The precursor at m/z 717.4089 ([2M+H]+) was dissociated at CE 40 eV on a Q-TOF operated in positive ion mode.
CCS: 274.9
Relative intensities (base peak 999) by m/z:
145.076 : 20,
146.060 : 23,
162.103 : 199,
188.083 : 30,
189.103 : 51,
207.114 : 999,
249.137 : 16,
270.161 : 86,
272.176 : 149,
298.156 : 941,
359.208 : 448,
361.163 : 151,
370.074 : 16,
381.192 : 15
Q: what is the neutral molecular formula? C19H26N4O3
MS2 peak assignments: 359.208 C19H27N4O3+; 298.156 C17H20N3O2+; 272.176 C16H22N3O+; 270.161 C16H20N3O+; 207.114 C11H15N2O2+; 189.103 C11H13N2O+; 162.103 C9H12N3+
Any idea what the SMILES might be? Cc1c(NCc2noc(C3CCCCC3)n2)cccc1C(=O)NCCO
Compound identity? 3-{[(5-cyclohexyl-1,2,4-oxadiazol-3-yl)methyl]amino}-N-(2-hydroxyethyl)-2-methylbenzamide
